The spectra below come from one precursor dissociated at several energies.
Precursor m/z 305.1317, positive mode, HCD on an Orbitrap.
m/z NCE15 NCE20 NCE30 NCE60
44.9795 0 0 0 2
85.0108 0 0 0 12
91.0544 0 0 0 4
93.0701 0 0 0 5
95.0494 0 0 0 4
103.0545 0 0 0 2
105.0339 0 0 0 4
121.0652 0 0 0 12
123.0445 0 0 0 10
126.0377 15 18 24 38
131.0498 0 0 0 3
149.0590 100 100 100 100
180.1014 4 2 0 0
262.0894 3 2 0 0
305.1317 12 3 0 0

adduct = [M+H]+
formula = C16H20N2O2S
smiles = Cc1nc(C)c(CN(C)Cc2ccc3c(c2)OCCO3)s1
